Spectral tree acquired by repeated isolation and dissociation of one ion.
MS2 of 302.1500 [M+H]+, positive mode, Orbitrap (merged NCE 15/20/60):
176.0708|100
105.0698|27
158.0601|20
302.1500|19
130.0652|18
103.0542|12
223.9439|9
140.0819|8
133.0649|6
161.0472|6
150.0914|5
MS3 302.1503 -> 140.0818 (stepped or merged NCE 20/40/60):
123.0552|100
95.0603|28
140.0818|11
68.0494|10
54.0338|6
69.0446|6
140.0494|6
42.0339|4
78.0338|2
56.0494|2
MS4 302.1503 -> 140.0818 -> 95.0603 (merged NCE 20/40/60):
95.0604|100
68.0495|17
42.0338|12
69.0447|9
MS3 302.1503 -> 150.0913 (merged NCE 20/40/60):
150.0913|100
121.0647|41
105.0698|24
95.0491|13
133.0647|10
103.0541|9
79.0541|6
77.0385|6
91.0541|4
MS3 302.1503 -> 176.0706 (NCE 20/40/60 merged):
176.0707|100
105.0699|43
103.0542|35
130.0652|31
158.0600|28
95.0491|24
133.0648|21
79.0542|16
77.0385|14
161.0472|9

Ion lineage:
C16H20N3O3+ -(C10H10O2)-> C6H10N3O+ -(CH3NO)-> C5H7N2+
C16H20N3O3+ -(C7H8N2O2)-> C9H12NO+
C16H20N3O3+ -(C6H10N2O)-> C10H10NO2+
1. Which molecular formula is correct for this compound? C16H19N3O3
2. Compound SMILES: CCc1onc(C)c1NC(=O)N1CCc2ccc(O)cc2C1
